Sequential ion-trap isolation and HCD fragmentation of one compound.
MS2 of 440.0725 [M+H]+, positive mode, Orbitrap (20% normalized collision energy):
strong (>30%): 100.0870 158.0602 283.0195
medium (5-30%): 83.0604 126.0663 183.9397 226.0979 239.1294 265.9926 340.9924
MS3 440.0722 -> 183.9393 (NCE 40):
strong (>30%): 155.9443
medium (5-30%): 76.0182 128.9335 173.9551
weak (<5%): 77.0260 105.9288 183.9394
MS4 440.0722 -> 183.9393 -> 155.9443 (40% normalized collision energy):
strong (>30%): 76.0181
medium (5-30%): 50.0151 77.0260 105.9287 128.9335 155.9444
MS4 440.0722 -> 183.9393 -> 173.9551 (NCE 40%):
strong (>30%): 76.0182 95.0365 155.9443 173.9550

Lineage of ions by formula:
C20H19BrN5O2+ -(C14H16N4O)-> C6H3BrNO+ -(CO)-> C5H3BrN+
- Provide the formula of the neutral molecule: C20H18BrN5O2
- Give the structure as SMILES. Cc1ccc2[nH]c(-c3nc(CCN(C)C(=O)c4cncc(Br)c4)no3)cc2c1
- Name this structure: 5-BROMO-N-METHYL-N-{2-[5-(5-METHYL-1H-INDOL-2-YL)-1,2,4-OXADIAZOL-3-YL]ETHYL}PYRIDINE-3-CARBOXAMIDE
